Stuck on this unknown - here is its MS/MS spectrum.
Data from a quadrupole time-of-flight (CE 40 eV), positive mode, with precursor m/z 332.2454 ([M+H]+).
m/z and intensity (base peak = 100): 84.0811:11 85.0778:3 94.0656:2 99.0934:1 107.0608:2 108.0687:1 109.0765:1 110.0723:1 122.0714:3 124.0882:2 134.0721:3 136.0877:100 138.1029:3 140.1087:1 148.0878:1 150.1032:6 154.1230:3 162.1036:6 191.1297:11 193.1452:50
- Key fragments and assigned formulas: 193.1452 C10H17N4+; 191.1297 C10H15N4+; 150.1032 C8H12N3+; 136.0877 C7H10N3+; 84.0811 C5H10N+
- Any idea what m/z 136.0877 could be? C7H10N3+
- Fragment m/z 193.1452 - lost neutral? C8H13NO
- Candidate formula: C18H29N5O
- Structural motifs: tertiary amine; aniline nitrogen; piperazine; morpholine; pyrimidine
- Compound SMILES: c1(N2CCN(C)CC2)ncc(CN2CCOC3(CCCC3)C2)cn1
